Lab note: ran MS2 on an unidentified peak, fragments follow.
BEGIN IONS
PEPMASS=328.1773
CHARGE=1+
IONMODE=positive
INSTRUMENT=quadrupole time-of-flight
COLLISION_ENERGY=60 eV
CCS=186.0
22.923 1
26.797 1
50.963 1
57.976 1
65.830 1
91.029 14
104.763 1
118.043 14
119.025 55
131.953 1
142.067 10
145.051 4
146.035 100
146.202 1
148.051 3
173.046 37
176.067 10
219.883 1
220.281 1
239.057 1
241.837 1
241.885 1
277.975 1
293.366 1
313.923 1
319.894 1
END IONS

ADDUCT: [M+H]+
FORMULA: C17H21N5O2
NAME: 5-[4-(cyclopropylmethoxy)piperidine-1-carbonyl]-2-(1H-1,2,4-triazol-1-yl)pyridine
SMILES: N1(C(=O)c2ccc(-n3cncn3)nc2)CCC(OCC2CC2)CC1
